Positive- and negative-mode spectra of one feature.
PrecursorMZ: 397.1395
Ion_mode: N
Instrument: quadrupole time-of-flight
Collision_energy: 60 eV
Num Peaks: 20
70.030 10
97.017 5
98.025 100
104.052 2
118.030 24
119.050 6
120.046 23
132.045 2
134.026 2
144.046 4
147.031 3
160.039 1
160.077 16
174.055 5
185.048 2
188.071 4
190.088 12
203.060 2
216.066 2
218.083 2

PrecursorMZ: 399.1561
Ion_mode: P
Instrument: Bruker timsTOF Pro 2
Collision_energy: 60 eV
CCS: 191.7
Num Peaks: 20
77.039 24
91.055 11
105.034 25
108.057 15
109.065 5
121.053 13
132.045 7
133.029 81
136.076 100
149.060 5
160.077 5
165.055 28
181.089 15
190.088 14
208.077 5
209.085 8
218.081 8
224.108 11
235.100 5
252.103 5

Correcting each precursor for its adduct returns 398.1468 from 397.1395 as [M-H]-; 398.1488 from 399.1561 as [M+H]+.
formula	C21H22N2O6
fragments	from the [M+H]+ precursor, 165.055 C9H9O3+, 136.076 C8H10NO+, 133.029 C8H5O2+, 105.034 C7H5O+, 77.039 C6H5+
smiles	COc1ccc(N2CC(C(=O)NCc3ccc(OC)c(C(=O)O)c3)CC2=O)cc1
